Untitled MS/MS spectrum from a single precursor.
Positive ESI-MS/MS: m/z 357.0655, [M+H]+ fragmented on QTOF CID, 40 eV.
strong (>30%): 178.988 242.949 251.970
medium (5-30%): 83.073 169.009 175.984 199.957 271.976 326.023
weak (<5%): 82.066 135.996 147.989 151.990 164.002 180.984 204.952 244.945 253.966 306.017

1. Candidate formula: C13H16ClF3N2O2S
2. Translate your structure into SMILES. CNC1CCN(S(=O)(=O)c2ccc(Cl)cc2C(F)(F)F)CC1
